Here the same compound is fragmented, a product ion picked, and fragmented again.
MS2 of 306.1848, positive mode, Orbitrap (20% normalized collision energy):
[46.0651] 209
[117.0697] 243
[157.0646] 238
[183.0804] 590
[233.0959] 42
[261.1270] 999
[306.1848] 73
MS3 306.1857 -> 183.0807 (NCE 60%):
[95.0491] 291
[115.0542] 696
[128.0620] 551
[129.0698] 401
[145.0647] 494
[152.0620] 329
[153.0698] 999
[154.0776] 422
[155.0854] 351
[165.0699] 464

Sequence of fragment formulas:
C21H24NO+ -(C8H13N)-> C13H11O+
1. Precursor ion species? [M+H]+
2. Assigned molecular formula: C21H23NO
3. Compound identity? Dapoxetine
4. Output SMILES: CN(C)C(CCOc1cccc2ccccc12)c1ccccc1
